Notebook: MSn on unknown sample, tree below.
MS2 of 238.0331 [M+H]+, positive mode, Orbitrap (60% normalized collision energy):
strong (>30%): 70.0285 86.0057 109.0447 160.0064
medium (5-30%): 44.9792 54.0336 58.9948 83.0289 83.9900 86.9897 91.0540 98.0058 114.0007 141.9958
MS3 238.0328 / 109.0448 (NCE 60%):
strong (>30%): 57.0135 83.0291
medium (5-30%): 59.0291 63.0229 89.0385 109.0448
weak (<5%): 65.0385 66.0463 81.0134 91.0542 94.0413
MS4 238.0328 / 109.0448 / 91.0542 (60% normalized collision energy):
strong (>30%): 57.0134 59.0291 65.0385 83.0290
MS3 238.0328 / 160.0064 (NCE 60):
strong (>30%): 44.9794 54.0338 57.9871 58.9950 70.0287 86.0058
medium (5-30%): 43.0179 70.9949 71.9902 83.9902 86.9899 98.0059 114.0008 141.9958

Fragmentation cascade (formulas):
C11H9FNO2S+, minus C4H3NO2S gives C7H6F+
- Determine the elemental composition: C11H8FNO2S
- Structure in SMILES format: O=C(O)c1cnc(Cc2ccc(F)cc2)s1
